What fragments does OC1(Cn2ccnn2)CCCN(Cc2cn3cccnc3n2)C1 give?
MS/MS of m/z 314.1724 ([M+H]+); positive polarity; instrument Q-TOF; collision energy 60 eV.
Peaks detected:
78.0343:8 79.0297:23 105.0452:8 106.0403:100 120.0561:8 132.0559:84 134.0701:3 146.0709:2
